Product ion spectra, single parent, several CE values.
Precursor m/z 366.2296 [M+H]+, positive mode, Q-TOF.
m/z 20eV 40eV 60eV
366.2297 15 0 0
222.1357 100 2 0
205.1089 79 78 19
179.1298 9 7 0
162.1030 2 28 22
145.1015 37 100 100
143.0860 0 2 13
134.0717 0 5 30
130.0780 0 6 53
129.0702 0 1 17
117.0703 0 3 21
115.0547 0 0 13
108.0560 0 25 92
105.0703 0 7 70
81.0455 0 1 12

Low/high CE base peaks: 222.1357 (C10H16N5O+) / 145.1015 (C11H13+).
1. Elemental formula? C21H27N5O
2. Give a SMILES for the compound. Cc1ccc2c(c1)C(NC(=O)NC1CCN(c3cccnn3)CC1)CCC2
